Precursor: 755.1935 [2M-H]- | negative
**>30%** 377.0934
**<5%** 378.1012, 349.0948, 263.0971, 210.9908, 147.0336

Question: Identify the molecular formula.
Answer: C16H18N4O5S
Question: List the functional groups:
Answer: lactam, sulfonamide, benzene ring, morpholine, pyrazole
Question: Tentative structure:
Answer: Cn1cc(C2CN(S(=O)(=O)c3ccc4c(c3)NC(=O)CO4)CCO2)cn1
Question: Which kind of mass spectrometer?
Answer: Bruker timsTOF Pro 2
Question: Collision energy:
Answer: stepped 20/40/60 eV
Question: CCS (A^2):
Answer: 256.8
